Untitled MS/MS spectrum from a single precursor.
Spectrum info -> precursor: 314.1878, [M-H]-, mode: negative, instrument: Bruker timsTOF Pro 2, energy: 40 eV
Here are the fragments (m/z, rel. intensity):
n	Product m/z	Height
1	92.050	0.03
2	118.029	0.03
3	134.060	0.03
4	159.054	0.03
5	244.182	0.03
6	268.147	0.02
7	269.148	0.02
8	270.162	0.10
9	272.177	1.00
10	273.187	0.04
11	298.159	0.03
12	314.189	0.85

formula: C18H25N3O2
smiles: CC(=O)Nc1cccc(C(=O)N2CCC3(CCNCC3)CC2)c1
name: N-(3-{3,9-diazaspiro[5.5]undecane-3-carbonyl}phenyl)acetamide
